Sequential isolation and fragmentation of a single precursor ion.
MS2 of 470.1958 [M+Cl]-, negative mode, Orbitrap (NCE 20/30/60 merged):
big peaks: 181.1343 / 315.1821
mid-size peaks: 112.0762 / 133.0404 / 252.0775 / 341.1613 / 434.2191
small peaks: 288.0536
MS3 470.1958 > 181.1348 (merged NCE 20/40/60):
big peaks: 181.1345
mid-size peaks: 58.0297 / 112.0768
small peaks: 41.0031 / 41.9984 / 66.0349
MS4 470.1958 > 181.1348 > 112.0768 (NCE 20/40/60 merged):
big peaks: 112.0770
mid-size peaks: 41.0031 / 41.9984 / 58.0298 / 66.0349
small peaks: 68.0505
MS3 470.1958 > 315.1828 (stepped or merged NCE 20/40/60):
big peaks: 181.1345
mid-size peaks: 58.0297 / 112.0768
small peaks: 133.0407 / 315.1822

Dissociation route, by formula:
C24H29ClN5O3- -(C14H12ClN3O2)-> C10H17N2O- -(C4H7N)-> C6H10NO-
C24H29ClN5O3- -(C7H6ClNO)-> C17H23N4O2-
What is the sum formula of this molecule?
C24H29N5O3
Structure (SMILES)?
O=C(Nc1ccccc1)Nc1ccc(NC(=O)N2CCCC(C(=O)NCC3CC3)C2)cc1
Library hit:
N3-(CYCLOPROPYLMETHYL)-N1-{4-[(PHENYLCARBAMOYL)AMINO]PHENYL}PIPERIDINE-1,3-DICARBOXAMIDE
